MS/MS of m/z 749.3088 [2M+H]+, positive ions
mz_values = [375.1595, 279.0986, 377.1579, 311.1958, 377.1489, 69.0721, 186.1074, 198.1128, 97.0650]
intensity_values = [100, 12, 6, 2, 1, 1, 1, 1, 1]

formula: C16H26N2O6S
smiles: O=C(O)C(O)C1CCCN(S(=O)(=O)C2CN(C(=O)C3CCCC3)C2)C1
name: 2-{1-[(1-cyclopentanecarbonylazetidin-3-yl)sulfonyl]piperidin-3-yl}-2-hydroxyacetic acid
instrument: Bruker timsTOF Pro 2
collision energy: 40 eV
ccs: 256.4
